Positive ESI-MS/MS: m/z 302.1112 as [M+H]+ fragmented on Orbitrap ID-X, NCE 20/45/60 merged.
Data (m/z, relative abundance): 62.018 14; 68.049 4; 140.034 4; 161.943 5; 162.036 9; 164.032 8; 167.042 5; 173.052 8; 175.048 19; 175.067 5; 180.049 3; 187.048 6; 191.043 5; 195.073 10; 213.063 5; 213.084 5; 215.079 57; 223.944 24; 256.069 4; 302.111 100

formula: C13H14F3N3O2
smiles: O=C1OCCN1C1CCN(c2cccc(C(F)(F)F)n2)C1
